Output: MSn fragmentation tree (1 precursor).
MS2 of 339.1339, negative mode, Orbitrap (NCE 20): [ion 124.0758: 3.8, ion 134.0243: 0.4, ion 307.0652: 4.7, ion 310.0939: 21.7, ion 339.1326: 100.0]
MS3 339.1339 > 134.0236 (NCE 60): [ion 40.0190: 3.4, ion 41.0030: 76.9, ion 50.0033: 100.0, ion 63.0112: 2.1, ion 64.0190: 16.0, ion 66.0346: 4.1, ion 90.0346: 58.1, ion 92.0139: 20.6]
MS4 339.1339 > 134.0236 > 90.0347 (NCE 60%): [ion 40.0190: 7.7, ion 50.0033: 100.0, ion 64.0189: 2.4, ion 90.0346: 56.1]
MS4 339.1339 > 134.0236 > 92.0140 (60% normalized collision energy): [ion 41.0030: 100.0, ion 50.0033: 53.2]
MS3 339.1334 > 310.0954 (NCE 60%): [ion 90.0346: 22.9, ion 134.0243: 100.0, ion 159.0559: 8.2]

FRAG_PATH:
C19H19N2O4- -(C2H5)-> C17H14N2O4-
- Determine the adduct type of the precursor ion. [M-H]-
- From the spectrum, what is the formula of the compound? C19H20N2O4
- Structure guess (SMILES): CCOc1ccc(-c2n[nH]c(C)c2Oc2cccc(OC)c2)c(O)c1
